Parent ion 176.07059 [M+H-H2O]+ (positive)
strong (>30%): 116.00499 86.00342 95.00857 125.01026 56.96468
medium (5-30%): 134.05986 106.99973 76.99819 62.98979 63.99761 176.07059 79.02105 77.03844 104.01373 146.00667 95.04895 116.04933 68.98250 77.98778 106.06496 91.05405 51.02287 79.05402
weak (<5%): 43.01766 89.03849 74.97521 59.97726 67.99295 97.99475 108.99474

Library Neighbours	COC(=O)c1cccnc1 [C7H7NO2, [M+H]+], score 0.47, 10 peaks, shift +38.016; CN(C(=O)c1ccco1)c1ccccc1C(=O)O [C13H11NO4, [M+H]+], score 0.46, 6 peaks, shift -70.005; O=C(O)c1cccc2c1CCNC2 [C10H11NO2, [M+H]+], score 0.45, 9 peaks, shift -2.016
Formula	C10H11NO3
Fragments	134.05986 C8H8NO+, 116.04933 C8H6N+, 106.06496 C7H8N+, 95.04895 C6H7O+, 77.03844 C6H5+
Neutral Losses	C2H2O (ketene) to 134.05986
Smiles	CC(=O)N(C)c1ccccc1C(=O)O
Instrument	Orbitrap ID-X, MSn scans merged into one pseudo-MS2
Collision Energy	merged NCE 20/30/40/60
